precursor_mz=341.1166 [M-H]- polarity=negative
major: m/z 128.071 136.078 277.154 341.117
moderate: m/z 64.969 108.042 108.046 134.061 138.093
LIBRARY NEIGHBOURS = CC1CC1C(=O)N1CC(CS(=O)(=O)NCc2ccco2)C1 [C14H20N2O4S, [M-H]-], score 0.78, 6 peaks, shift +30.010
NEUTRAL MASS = 342.1249
CANDIDATE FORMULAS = C17H23ClO5 (+1.4 ppm), C15H22N2O5S (-3.1 ppm), C18H18N2O5 (+6.7 ppm); 72 CHNOPSFCl formulas within 10 ppm
FORMULA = C15H22N2O5S
FRAGMENTS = 138.093 C8H12NO-; 134.061 C8H8NO-; 128.071 C6H10NO2-; 108.046 C6H6NO-; 64.969 HO2S-
NAME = N-[(furan-2-yl)methyl]-1-[1-(oxane-4-carbonyl)azetidin-3-yl]methanesulfonamide
SMILES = O=C(C1CCOCC1)N1CC(CS(=O)(=O)NCc2ccco2)C1
INSTRUMENT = Bruker timsTOF Pro 2
COLLISION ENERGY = stepped 20/40/60 eV
CCS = 199.9
